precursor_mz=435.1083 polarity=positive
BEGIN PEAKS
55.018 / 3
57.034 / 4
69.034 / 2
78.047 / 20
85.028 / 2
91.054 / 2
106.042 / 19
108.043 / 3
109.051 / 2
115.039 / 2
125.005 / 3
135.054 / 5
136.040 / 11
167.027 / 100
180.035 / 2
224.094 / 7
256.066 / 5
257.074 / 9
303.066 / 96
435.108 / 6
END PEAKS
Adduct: [M+H]+
Candidate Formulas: C17H18N6O6S (+0.4 ppm), C18H20ClN6O3P (-2.9 ppm), C9H23Cl2F3N8O2S (+3.8 ppm), C10H22ClF3N4O9 (-4.0 ppm); 148 CHNOPSFCl formulas within 5 ppm
Formula: C17H18N6O6S
Neutral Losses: C5H8O4 (an anhydropentose) to 303.066
Smiles: Nc1nc(SCc2ccc([N+](=O)[O-])cc2)c2ncn(C3OC(CO)C(O)C3O)c2n1
Name: NBTGR
Instrument: Orbitrap ID-X
Collision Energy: merged NCE 20/30/60
